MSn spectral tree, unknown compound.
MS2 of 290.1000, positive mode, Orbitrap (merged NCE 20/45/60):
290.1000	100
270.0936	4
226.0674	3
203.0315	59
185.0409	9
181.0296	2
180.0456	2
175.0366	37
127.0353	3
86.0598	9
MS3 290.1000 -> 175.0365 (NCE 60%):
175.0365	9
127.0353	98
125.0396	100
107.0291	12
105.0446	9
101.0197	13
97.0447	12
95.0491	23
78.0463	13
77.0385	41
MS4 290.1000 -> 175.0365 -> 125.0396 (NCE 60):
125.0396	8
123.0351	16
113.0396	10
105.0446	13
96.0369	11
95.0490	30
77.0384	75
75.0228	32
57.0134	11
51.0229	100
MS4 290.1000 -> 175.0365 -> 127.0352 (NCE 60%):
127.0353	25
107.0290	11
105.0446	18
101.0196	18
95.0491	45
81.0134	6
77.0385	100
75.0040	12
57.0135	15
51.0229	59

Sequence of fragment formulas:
C13H15F3NO3+ -(C5H9NO2)-> C8H6F3O+ -(CF2)-> C7H6FO+
C13H15F3NO3+ -(C5H9NO2)-> C8H6F3O+ -(CHFO)-> C7H5F2+
Adduct	[M+H]+
Formula	C13H14F3NO3
Smiles	O=C(O)c1ccc(CN2CCOCC2)c(C(F)(F)F)c1
